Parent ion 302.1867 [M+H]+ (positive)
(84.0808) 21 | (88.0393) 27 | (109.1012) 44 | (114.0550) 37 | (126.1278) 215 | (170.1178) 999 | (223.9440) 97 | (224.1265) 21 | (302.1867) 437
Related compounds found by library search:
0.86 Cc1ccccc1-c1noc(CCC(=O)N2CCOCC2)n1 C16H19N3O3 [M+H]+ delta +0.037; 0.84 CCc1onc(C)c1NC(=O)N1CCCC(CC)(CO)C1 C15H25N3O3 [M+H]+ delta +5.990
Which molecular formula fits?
C17H23N3O2
Assign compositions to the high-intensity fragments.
126.1278 C8H16N+; 109.1012 C8H13+
Key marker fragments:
84.0808 = tetrahydropyridinium (piperidine type)
Which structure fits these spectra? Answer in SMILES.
CCC1(CO)CCN(c2nc(-c3ccc(C)cc3)no2)CC1
Instrument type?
Orbitrap ID-X
Which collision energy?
NCE 15
